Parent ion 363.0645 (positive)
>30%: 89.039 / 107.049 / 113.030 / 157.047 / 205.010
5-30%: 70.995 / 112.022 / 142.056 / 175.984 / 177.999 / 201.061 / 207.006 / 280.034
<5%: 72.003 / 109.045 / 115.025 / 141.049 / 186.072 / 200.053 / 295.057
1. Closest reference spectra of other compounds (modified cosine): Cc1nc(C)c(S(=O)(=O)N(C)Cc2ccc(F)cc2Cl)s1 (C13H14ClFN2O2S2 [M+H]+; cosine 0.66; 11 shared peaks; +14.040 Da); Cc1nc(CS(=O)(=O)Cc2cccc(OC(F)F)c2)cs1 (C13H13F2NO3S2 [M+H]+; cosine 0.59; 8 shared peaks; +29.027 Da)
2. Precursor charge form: [M+H]+
3. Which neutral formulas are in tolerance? C14H16F2N2O3S2 (+0.5 ppm), C12H8ClFN10O (+4.7 ppm), C11H11F5N2O6 (+9.7 ppm); 152 CHNOPSFCl formulas within 10 ppm
4. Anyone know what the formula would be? C14H16F2N2O3S2
5. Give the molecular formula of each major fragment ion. 295.057 C13H15N2O2S2+, 280.034 C12H12N2O2S2+, 177.999 C5H8NO2S2+, 175.984 C5H6NO2S2+, 113.030 C5H7NS+, 112.022 C5H6NS+, 107.049 C7H7O+, 89.039 C7H5+
6. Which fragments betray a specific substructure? 107.049 = hydroxybenzyl
7. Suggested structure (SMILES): Cc1nc(C)c(S(=O)(=O)N(C)Cc2ccc(OC(F)F)cc2)s1
8. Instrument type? Bruker timsTOF Pro 2
9. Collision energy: 40 eV
10. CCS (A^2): 165.0
